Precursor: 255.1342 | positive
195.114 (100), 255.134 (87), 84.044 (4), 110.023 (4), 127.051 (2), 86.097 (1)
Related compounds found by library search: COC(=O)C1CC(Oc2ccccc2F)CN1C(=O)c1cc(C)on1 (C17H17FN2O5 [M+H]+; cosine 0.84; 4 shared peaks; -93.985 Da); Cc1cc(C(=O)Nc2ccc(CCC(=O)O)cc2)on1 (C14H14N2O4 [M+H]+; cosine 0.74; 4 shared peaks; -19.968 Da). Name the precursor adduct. [M+H]+. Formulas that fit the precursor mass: C12H24ClFS (-0.8 ppm), C12H18N2O4 (+1.0 ppm), C9H19FN2O5 (-3.4 ppm), C13H19FN2S (+6.4 ppm); 15 CHNOPSFCl formulas within 10 ppm. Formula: C12H18N2O4. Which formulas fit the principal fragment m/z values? 195.114 C10H15N2O2+, 110.023 C5H4NO2+, 84.044 C4H6NO+. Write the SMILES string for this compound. COC(=O)C(NC(=O)c1ocnc1C)C(C)(C)C. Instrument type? Bruker timsTOF Pro 2. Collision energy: 20 eV. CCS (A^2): 166.8.
